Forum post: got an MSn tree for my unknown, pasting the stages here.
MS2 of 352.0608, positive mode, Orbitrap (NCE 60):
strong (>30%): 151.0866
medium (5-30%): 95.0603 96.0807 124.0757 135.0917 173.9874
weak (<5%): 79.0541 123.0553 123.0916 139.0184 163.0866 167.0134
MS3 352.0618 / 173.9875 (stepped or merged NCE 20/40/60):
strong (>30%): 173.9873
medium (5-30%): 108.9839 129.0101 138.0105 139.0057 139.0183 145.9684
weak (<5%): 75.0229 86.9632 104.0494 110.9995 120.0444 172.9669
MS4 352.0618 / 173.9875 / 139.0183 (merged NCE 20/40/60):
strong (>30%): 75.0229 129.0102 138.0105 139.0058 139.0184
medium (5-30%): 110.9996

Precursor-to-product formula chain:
C16H16Cl2N3O2+, minus C9H10N2O2 gives C7H6Cl2N+, minus Cl gives C7H6ClN+
ADDUCT	[M+H]+
FORMULA	C16H15Cl2N3O2
SMILES	O=C(Cn1cnc2c(c1=O)CCCC2)Nc1ccc(Cl)c(Cl)c1
